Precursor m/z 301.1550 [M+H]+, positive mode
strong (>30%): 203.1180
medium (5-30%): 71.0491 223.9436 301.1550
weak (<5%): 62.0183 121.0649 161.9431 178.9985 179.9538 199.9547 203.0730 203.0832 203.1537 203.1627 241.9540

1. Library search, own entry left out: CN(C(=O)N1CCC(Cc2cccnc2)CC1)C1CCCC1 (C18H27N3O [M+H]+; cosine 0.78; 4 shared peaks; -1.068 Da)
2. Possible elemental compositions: C17H20N2O3 (+1.1 ppm), C12H23F3N2OS (-2.0 ppm), C14H21FN2O4 (-2.7 ppm), C12H21ClN6O (+4.0 ppm), C14H27ClF2S (-4.3 ppm); 17 CHNOPSFCl formulas within 5 ppm
3. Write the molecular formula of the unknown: C17H20N2O3
4. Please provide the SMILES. O=C(Nc1ccc2c(c1)N(C(=O)C1CCCO1)CC2)C1CC1
5. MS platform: Orbitrap ID-X
6. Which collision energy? NCE 20
